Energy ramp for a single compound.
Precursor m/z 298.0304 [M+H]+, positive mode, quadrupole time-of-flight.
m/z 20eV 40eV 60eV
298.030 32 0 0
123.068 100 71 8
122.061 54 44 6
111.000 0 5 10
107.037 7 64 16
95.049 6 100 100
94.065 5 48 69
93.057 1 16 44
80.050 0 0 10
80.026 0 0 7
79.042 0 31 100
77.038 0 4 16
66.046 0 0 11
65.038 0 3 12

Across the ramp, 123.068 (C7H9NO+) is the base peak at the low end and 95.049 (C6H7O+) at the high end.
1. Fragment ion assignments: 123.068 C7H9NO+, 122.061 C7H8NO+, 111.000 C6H4Cl+, 107.037 C6H5NO+, 95.049 C6H7O+, 94.065 C6H8N+, 93.057 C6H7N+, 79.042 C5H5N+
2. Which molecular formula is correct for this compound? C13H12ClNO3S
3. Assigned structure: COc1cccc(NS(=O)(=O)c2cccc(Cl)c2)c1
